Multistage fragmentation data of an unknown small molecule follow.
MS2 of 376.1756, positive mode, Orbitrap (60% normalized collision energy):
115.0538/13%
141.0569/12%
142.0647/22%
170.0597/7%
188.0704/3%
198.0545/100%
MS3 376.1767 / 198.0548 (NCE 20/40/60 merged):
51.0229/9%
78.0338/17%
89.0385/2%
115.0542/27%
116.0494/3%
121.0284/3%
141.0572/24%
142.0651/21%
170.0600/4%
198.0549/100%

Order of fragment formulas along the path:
C21H22N5O2+, minus C9H14N4 gives C12H8NO2+
adduct	[M+H]+
formula	C21H21N5O2
smiles	Nc1nccc(C2CCCN(C(=O)c3ccc(Oc4cccnc4)cc3)C2)n1
